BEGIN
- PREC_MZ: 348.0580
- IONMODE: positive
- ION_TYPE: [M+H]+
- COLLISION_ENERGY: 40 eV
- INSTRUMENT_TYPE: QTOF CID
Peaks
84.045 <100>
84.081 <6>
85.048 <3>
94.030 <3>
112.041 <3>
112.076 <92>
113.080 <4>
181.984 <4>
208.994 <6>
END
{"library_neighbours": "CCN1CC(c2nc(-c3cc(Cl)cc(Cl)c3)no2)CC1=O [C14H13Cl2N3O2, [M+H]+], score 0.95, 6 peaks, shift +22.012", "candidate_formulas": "C8H16Cl2FN7OS (+2.6 ppm), C16H14ClN3O2S (+3.5 ppm), C9H8F3N9OS (-5.0 ppm), C12H18N3O3PS2 (-5.8 ppm), C9H15ClFN3O8 (-7.1 ppm); 109 CHNOPSFCl formulas within 10 ppm", "formula": "C16H14ClN3O2S", "precursor_ion": "C16H15ClN3O2S+", "smiles": "CCN1CC(c2nc(-c3sc4ccccc4c3Cl)no2)CC1=O"}
